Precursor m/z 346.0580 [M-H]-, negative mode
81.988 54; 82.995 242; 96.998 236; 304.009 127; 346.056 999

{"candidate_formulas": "C15H17ClF2NO2P (-0.2 ppm), C17H17NO3S2 (+0.8 ppm), C12H24Cl2NO2PS (+3.0 ppm); 49 CHNOPSFCl formulas within 5 ppm", "formula": "C17H17NO3S2", "precursor_ion": "C17H16NO3S2-", "smiles": "CC1CCc2oc3ccc(NS(=O)(=O)c4cccs4)cc3c2C1", "instrument": "Orbitrap ID-X", "collision_energy": "merged NCE 20/60"}
